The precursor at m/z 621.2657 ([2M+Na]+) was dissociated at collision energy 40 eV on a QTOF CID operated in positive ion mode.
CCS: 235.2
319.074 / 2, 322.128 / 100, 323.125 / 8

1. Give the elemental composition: C15H17N5O2
2. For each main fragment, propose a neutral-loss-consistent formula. 322.128 C15H17N5NaO2+
